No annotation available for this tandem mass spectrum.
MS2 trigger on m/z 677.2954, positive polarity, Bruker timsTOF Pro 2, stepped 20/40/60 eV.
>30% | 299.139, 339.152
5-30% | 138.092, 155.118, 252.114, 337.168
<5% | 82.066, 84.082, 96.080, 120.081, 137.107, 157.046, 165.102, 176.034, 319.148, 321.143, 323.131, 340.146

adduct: [2M+H]+
formula: C17H20F2N2O3
rdbe: 8
smiles: O=C(Cc1ccccc1OC(F)F)NC1CCC(=O)NC12CCC2
